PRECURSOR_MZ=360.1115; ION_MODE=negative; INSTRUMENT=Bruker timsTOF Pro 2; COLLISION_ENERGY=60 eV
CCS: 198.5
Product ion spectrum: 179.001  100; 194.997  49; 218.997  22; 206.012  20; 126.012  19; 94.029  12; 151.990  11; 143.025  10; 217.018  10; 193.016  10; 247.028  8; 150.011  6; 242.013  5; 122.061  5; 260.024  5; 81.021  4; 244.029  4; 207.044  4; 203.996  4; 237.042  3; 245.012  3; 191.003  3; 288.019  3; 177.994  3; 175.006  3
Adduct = [M-H]-
Formula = C18H20ClN3O3
Smiles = O=C(Nc1cc(Cl)ccc1C(=O)NC(C)C)c1coc(C2CCC2)n1
